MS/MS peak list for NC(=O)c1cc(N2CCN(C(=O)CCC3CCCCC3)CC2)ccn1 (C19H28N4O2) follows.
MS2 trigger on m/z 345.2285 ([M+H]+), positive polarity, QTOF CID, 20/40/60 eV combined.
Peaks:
+++, above 30% of base peak: m/z 164.1188, 345.2297
++, 5-30%: m/z 91.0545, 93.0702, 95.0858, 121.0763, 162.1033, 207.1247, 300.2078
+, below 5%: m/z 67.0546, 79.0545, 121.1017
Collision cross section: 194.5
